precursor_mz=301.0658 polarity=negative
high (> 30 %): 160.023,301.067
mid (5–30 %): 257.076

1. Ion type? [M-H]-
2. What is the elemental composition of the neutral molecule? C15H14N2O3S
3. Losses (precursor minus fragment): CO2 (carbon dioxide) to 257.076
4. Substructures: carboxylic acid; amide; benzene ring; pyrrolidine
5. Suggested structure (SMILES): O=C(O)C1CCN(C(=O)c2cc(-c3ccccc3)ns2)C1
6. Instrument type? Bruker timsTOF Pro 2
7. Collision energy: 20/40/60 eV combined
8. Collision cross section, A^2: 172.8
